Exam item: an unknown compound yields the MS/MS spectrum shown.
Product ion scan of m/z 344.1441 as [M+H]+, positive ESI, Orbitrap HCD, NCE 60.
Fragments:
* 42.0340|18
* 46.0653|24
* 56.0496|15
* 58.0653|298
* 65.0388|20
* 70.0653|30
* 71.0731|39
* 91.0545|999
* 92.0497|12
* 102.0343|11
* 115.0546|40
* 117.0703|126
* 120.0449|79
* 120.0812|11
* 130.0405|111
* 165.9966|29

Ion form [M+H]+; neutral M computed as 344.1441 - 1.0073 = 343.1368.
Of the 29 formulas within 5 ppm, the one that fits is C18H21N3O2S (+4.0 ppm, RDBE 10).
Key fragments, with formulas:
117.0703 C9H9+, loss of C9H13N3O2S
115.0546 C9H7+, loss of C9H15N3O2S
91.0545 C7H7+, loss of C11H15N3O2S; benzyl/tropylium
71.0731 C4H9N+, loss of C14H13N2O2S
58.0653 C3H8N+, loss of C15H14N2O2S; dimethyliminium
Candidate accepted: CN(C)CC(Cc1ccccc1)NS(=O)(=O)c1ccc(C#N)cc1, C18H21N3O2S.
